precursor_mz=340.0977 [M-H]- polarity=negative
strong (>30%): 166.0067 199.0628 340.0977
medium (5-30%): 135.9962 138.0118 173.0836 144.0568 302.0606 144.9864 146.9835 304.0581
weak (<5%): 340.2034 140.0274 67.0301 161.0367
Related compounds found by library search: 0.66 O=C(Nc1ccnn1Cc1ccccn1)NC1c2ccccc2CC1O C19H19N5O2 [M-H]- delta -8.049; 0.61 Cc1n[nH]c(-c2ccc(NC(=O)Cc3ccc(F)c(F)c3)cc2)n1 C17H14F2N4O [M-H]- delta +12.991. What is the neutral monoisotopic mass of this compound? 341.1043. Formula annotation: C17H16ClN5O. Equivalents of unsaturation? 12. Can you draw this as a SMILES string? O=C(NCc1cccc(Cl)c1)NCc1ccnc(-n2ccnc2)c1. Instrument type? Orbitrap ID-X. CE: NCE 20.
